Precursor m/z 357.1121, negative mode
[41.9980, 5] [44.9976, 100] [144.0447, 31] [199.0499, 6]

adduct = [M+Cl]-
neutral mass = 322.1430
formula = C18H18N4O2
precursor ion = C18H18ClN4O2-
fragments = 41.9980 CNO-
instrument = Orbitrap ID-X
collision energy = NCE 60
